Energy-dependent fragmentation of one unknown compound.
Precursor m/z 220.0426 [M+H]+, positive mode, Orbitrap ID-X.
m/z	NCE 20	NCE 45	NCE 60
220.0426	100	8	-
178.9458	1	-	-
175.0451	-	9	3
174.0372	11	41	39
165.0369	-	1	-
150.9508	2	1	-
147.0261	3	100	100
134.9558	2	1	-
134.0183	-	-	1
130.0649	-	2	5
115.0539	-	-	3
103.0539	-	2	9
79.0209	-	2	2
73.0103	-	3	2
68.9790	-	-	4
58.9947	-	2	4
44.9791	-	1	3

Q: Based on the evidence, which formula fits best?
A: C11H9NO2S
Q: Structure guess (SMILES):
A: O=C(O)Cc1scnc1-c1ccccc1
